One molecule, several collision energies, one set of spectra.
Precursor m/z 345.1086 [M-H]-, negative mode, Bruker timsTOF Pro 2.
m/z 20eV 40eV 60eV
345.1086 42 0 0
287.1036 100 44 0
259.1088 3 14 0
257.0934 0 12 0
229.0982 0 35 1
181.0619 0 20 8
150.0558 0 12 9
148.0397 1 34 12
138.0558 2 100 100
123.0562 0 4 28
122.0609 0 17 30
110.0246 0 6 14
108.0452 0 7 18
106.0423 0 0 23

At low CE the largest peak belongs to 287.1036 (C15H15N2O4-); by high CE, 138.0558 (C7H8NO2-) is largest.
{"fragments": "287.1036 C15H15N2O4-; 259.1088 C14H15N2O3-; 257.0934 C14H13N2O3-; 229.0982 C13H13N2O2-; 181.0619 C8H9N2O3-; 150.0558 C8H8NO2-; 148.0397 C8H6NO2-; 138.0558 C7H8NO2-", "formula": "C17H18N2O6", "name": "2-[3-({[5-(oxolan-2-yl)-1,3-oxazol-4-yl]formamido}methyl)phenoxy]acetic acid", "smiles": "O=C(O)COc1cccc(CNC(=O)c2ncoc2C2CCCO2)c1"}
